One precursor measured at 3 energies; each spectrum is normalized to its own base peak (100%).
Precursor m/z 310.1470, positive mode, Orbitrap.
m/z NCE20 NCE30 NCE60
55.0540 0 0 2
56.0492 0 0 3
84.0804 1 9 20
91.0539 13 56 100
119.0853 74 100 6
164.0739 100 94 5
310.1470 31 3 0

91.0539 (C7H7+) becomes the base peak at high energy, while 164.0739 (C6H14NO2S+) holds that role at low energy.
Q: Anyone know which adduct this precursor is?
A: [M+H]+
Q: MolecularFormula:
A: C16H23NO3S
Q: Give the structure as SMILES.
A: CCC(C(=O)N1CCC(S(C)(=O)=O)CC1)c1ccccc1
